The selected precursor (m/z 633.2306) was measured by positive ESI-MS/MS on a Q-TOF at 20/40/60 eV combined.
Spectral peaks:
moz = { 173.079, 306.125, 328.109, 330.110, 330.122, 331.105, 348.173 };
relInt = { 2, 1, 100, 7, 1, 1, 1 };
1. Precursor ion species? [2M+Na]+
2. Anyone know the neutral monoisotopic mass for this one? 305.1198
3. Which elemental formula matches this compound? C15H19N3O2S
4. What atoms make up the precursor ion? C30H38N6NaO4S2+
5. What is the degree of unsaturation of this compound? 8
